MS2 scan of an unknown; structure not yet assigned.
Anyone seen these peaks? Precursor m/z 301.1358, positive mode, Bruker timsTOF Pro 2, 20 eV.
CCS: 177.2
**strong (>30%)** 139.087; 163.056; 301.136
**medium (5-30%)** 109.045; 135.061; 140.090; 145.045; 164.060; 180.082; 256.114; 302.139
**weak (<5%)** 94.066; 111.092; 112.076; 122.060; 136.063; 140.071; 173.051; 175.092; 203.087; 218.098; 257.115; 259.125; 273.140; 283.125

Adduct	[M+H]+
Formula	C17H17FN2O2
Smiles	O=C(Nc1noc2c1CCCC2)C1CC1c1ccc(F)cc1
Name	2-(4-fluorophenyl)-N-(4,5,6,7-tetrahydro-1,2-benzoxazol-3-yl)cyclopropane-1-carboxamide
